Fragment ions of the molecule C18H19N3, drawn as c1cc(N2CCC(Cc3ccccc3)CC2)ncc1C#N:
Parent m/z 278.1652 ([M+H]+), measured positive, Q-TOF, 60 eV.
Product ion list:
65.0389(6.0%) (C5H5+)
76.0184(16.3%) (C5H2N+)
78.0341(4.6%) (C5H4N+)
91.0548(82.2%) (C7H7+)
103.0298(100.0%) (C6H3N2+)
105.0454(27.2%) (C6H5N2+)
115.0549(11.2%) (C9H7+)
116.0616(5.6%) (C9H8+)
117.0704(4.4%) (C9H9+)
132.0563(50.9%) (C7H6N3+)
144.0564(7.4%) (C8H6N3+)
146.0723(9.6%) (C8H8N3+)
CCS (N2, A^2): 175.0
